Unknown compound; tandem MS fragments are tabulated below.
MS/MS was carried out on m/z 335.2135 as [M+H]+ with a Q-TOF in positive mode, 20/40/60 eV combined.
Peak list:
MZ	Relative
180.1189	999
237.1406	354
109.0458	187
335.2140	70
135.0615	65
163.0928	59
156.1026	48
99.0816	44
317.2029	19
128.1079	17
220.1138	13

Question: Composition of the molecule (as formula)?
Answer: C19H27FN2O2
Question: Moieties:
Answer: amide, benzene ring, pyrrolidine, aryl fluoride
Question: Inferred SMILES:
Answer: CC(C)(C)CC(=O)NCC(=O)N1CCCC1Cc1ccc(F)cc1
